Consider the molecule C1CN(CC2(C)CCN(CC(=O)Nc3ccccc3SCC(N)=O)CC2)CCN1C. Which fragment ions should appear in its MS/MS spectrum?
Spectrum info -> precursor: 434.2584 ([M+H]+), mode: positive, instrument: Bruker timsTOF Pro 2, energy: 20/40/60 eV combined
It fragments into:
{"peakList": [[96.082,47,"C6H10N+"],[112.113,32,"C7H14N+"],[124.113,178,"C8H14N+"],[126.128,48,"C8H16N+"],[136.022,22,"C7H6NS+"],[148.022,20,"C8H6NS+"],[152.108,80,"C9H14NO+"],[164.017,82,"C8H6NOS+"],[165.025,69],[195.186,22,"C12H23N2+"],[206.028,64,"C10H8NO2S+"],[223.054,69],[276.130,34],[334.160,999,"C17H24N3O2S+"],[434.260,799,"C22H36N5O2S+"]]}
